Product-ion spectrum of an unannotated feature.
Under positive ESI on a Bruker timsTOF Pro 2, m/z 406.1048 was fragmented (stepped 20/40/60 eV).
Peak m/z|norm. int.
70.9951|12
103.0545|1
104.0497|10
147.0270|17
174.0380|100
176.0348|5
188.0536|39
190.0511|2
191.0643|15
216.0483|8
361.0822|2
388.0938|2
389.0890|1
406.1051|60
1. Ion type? [M+H]+
2. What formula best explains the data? C22H19N3OS2
3. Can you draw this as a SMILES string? Cc1nc(-c2ccc(CC(=O)NCc3csc(-c4ccccc4)n3)cc2)cs1
4. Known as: 2-[4-(2-methyl-1,3-thiazol-4-yl)phenyl]-N-[(2-phenyl-1,3-thiazol-4-yl)methyl]acetamide
